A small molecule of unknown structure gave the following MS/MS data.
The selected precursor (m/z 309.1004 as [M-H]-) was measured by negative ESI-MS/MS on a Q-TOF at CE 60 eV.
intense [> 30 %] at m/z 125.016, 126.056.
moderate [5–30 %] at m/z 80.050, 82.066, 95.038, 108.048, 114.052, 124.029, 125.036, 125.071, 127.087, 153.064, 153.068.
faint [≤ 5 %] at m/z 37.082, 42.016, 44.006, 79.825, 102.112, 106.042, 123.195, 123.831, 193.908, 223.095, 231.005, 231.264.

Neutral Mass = 310.1084
Formula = C15H19ClN2O3
Rdbe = 7
Groups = carboxylic acid, amide, tertiary amine, benzene ring, pyrrolidine, aryl chloride
Smiles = C1(C(=O)O)CCCN1CC(=O)NCCc1ccc(Cl)cc1
